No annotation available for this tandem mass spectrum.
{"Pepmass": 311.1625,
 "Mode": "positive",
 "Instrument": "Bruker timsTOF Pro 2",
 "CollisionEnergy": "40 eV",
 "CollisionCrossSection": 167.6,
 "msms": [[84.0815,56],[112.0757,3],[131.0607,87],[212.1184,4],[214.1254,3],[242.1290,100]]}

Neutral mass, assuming [M+H]+: 311.1625 - 1.0073 = 310.1552 Da.
formula_candidates=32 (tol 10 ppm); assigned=C16H18N6O; error=+3.3 ppm; rdbe=11
Sub-formulas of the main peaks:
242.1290 C14H16N3O+, loss of C2H3N3
212.1184 C13H14N3+, loss of C3H5N3O
131.0607 C8H7N2+, loss of C8H12N4O
112.0757 C6H10NO+, loss of C10H9N5
84.0815 C5H10N+, loss of C11H9N5O
Fragmentation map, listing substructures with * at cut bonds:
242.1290 *CC1CCCN1C(=O)Cc1ccc2[nH]ncc2c1
131.0607 *Cc1ccc2[nH]ncc2c1
84.0815 *CC1CCCN1*
Spectrum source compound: O=C(Cc1ccc2[nH]ncc2c1)N1CCCC1Cn1ccnn1, C16H18N6O.
